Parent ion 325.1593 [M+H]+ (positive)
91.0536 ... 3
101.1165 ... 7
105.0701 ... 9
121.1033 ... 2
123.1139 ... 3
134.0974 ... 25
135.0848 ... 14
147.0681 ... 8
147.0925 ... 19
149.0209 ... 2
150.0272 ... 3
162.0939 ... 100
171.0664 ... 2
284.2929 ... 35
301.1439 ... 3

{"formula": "C16H24N2O3S", "fragments": "147.0681 C9H9NO+; 134.0974 C9H12N+; 105.0701 C8H9+", "smiles": "O1CCN(S(=O)(=O)N2CCCC(C)C2)c2cc(C)cc(C)c21", "instrument": "Bruker timsTOF Pro 2", "collision_energy": "20/40/60 eV combined"}
